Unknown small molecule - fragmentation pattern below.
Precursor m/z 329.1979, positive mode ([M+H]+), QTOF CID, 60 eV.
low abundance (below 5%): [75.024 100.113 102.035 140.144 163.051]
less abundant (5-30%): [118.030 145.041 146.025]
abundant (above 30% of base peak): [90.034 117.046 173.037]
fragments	145.041 C8H5N2O+, 118.030 C7H4NO+, 117.046 C7H5N2+, 90.034 C6H4N+
formula	C18H24N4O2
rdbe	9
smiles	CC1CCN(C(C)CNC(=O)c2ccc(-c3ncon3)cc2)CC1
name	N-[2-(4-methylpiperidin-1-yl)propyl]-4-(1,2,4-oxadiazol-3-yl)benzamide
